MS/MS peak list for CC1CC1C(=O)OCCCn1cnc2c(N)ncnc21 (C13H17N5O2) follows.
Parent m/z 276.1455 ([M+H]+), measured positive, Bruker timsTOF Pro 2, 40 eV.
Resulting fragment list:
83.050 (100), 176.094 (59), 136.063 (44), 194.104 (34), 148.063 (23), 141.092 (17), 159.068 (8), 119.036 (5), 121.052 (3), 149.084 (3)
CCS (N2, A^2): 166.1
